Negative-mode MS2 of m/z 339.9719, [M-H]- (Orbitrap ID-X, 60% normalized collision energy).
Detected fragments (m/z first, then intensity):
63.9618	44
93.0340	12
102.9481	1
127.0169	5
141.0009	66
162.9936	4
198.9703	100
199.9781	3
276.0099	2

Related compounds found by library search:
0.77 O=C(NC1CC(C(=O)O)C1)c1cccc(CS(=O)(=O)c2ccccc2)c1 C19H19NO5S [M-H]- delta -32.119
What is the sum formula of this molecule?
C13H9Cl2N3O2S
Product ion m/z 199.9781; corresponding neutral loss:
C6H4O2S
Functional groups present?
sulfonamide; benzene ring; imidazole; aryl chloride
In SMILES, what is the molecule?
O=S(=O)(Nc1nc2cc(Cl)c(Cl)cc2[nH]1)c1ccccc1
